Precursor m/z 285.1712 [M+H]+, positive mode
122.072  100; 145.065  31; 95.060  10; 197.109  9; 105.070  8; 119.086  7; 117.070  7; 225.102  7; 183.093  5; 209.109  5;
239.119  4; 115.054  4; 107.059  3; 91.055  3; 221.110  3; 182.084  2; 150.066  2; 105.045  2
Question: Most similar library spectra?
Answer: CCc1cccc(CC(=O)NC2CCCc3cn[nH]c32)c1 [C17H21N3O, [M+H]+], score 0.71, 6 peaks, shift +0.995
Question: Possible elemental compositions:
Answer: C8H22ClFN8 (-0.3 ppm), C16H20N4O (+0.7 ppm), C10H22F2N4O3 (-7.3 ppm), C11H26FN2O3P (-9.1 ppm); 17 CHNOPSFCl formulas within 10 ppm
Question: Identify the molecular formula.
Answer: C16H20N4O
Question: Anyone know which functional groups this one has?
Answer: amide, primary amine, benzene ring, pyrazole
Question: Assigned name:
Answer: 3-[3-(aminomethyl)phenyl]-1-{1H,4H,5H,6H,7H-pyrazolo[4,3-c]pyridin-5-yl}propan-1-one
Question: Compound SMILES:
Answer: NCc1cccc(CCC(=O)N2CCc3[nH]ncc3C2)c1
Question: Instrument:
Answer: Bruker timsTOF Pro 2
Question: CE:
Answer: 40 eV
Question: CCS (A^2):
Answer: 163.6
